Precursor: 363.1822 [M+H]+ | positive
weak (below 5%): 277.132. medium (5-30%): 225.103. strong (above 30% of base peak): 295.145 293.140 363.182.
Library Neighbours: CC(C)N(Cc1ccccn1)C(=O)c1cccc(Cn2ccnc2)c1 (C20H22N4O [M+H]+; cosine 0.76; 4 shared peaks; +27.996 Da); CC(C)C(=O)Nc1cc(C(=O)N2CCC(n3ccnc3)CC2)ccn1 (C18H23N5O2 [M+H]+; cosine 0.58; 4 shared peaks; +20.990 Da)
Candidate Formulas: C21H22N4O2 (+1.8 ppm), C12H25F3N4O5 (-7.7 ppm), C13H29F2N2O5P (-9.1 ppm), C17H18N10 (+9.2 ppm); 67 CHNOPSFCl formulas within 10 ppm
Formula: C21H22N4O2
Smiles: CC(C)C(=O)Nc1ccc(NC(=O)c2ccc(Cn3cccn3)cc2)cc1
Instrument: Bruker timsTOF Pro 2
Collision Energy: 20 eV
Ccs: 183.0
